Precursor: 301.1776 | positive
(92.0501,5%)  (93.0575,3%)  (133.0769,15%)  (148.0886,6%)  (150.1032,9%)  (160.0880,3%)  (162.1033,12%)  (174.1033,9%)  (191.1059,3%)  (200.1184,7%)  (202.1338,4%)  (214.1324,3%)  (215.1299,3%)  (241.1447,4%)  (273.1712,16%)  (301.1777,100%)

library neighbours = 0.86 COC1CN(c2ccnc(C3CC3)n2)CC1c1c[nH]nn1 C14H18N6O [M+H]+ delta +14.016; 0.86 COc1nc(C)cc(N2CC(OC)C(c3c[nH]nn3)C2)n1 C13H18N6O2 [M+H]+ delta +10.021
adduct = [M+H]+
neutral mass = 300.1699
candidate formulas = C7H22ClFN10 (+0.6 ppm), C15H20N6O (+1.5 ppm), C14H24N2O5 (+6.0 ppm), C10H26FN4O3P (-7.8 ppm), C8H25N6O4P (+9.4 ppm); 22 CHNOPSFCl formulas within 10 ppm
formula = C15H20N6O
precursor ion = C15H21N6O+
fragments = 202.1338 C12H16N3+, 200.1184 C12H14N3+, 174.1033 C10H12N3+, 162.1033 C9H12N3+, 150.1032 C8H12N3+, 148.0886 C8H10N3+, 133.0769 C8H9N2+
smiles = COC1CN(c2cc(C)nc(C3CC3)n2)CC1c1c[nH]nn1
name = 2-cyclopropyl-4-[(3S,4S)-3-methoxy-4-(1H-1,2,3-triazol-4-yl)pyrrolidin-1-yl]-6-methylpyrimidine
instrument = Bruker timsTOF Pro 2
collision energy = 20/40/60 eV combined
ccs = 174.8
